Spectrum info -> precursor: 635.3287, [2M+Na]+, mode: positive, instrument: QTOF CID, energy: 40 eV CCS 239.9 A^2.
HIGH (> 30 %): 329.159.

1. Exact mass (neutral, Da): 306.1692
2. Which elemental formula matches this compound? C15H22N4O3
